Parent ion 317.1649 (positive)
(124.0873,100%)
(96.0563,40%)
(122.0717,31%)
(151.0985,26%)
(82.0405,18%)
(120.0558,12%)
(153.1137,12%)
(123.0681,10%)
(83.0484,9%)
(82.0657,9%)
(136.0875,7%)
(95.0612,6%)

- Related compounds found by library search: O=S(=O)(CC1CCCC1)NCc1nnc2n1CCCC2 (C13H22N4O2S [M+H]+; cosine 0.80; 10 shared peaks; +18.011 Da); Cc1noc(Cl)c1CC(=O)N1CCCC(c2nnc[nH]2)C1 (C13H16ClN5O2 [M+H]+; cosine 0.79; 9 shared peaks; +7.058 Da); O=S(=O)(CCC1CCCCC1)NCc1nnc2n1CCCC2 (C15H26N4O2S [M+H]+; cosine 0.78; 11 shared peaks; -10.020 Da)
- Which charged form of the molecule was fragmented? [M+H]+
- Based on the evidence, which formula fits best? C13H24N4O3S
- Ring/double-bond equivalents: 4
- Structure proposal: COC(CS(=O)(=O)N1CCCC(c2nnc[nH]2)C1)C(C)C
- Best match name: 1-(2-methoxy-3-methylbutanesulfonyl)-3-(4H-1,2,4-triazol-3-yl)piperidine
- MS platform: Bruker timsTOF Pro 2
- Which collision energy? 60 eV
- CCS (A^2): 174.3
